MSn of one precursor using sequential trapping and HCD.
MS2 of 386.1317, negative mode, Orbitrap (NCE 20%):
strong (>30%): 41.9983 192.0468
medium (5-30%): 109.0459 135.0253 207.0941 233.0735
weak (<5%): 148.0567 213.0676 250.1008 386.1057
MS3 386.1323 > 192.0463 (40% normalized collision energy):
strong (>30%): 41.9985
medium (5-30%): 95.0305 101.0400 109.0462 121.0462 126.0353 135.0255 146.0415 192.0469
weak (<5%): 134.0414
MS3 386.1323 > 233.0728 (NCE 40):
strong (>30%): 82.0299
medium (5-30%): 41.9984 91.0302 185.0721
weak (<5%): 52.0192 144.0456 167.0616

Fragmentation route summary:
C20H18F2N3O3- -(C10H11FN2O)-> C10H7FNO2-
C20H18F2N3O3- -(C8H8FNO)-> C12H10FN2O2-
Which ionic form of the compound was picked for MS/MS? [M-H]-. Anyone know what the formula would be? C20H19F2N3O3. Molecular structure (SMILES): O=C(Cc1cccc(F)c1)NCC(=O)N1CCNC(=O)C1c1ccccc1F.
